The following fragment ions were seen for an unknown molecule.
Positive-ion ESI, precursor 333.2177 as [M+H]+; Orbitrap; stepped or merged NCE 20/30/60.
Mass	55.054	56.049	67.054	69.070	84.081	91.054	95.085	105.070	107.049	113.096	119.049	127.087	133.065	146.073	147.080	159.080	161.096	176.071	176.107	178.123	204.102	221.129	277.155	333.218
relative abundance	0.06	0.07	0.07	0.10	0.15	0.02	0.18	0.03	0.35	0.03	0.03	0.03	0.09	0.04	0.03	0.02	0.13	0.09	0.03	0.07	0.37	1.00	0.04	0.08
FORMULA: C19H28N2O3
GROUPS: phenol, urea, benzene ring, piperidine
SMILES: CC1(C)CC(NC(=O)N2CCC(c3ccc(O)cc3)CC2)CCO1
